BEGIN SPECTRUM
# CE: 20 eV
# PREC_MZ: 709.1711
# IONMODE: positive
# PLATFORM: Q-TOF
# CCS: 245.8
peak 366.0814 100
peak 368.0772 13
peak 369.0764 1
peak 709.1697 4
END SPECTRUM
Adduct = [2M+Na]+
Neutral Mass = 343.0912
Formula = C15H21NO4S2
Fragments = 366.0814 C15H21NNaO4S2+
